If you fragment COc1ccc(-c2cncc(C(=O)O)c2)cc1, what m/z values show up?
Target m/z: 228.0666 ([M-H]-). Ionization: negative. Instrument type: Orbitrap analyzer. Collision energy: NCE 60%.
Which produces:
92.0265,228
108.0214,201
117.0343,102
128.0715,129
141.0343,1000
142.0421,794
168.0451,872
169.0529,647
